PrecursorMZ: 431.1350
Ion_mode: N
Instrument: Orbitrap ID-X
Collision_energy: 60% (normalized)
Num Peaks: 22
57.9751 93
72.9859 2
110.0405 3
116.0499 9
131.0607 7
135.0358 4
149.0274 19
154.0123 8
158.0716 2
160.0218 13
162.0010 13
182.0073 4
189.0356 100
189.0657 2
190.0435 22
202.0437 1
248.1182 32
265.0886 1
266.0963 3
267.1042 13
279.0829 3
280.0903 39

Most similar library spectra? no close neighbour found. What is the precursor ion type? [M-H]-. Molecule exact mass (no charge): 432.1420. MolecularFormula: C24H21FN4OS. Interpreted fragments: 280.0903 C16H14N3S-, 248.1182 C16H14N3-, 190.0435 C9H8N3S-, 116.0499 C8H6N-, 57.9751 CNS-. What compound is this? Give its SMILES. O=C(CSc1nnc(Cc2ccccc2)n1Cc1ccccc1)Nc1ccc(F)cc1.
